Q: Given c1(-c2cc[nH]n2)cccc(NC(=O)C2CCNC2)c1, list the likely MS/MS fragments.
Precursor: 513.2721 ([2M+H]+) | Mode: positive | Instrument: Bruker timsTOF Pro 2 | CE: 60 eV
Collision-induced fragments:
70.0652 <0.18>
98.0602 <0.76>
160.0872 <1.00>
172.0878 <0.19>
186.0666 <0.05>
228.1130 <0.24>
237.1146 <0.04>
239.1291 <0.09>
257.1405 <0.08>
CCS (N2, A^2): 234.4
